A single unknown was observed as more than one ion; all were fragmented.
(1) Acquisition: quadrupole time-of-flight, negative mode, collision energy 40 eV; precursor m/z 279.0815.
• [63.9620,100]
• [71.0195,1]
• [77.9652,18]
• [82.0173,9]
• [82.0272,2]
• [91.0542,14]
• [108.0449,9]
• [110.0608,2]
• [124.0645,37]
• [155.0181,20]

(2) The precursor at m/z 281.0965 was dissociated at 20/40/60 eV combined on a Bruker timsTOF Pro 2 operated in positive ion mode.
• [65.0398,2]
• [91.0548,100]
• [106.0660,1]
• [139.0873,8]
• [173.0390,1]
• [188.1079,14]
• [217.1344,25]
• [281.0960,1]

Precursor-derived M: 280.0888 from 279.0815 as [M-H]-, 280.0892 from 281.0965 as [M+H]+.
FORMULA	C13H16N2O3S
FRAGMENTS	from the [M-H]- precursor, 155.0181 C7H7O2S-, 124.0645 C6H8N2O-, 91.0542 C7H7-, 77.9652 NO2S-, 63.9620 O2S-
SMILES	CC(C)c1cc(NS(=O)(=O)Cc2ccccc2)no1
